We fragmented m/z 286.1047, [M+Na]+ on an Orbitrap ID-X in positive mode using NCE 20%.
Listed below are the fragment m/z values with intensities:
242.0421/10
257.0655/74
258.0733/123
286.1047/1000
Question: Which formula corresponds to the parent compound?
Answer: C14H17NO4
Question: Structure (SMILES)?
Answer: CC(C)(C)OC(=O)N1Cc2ccccc2C1C(=O)O
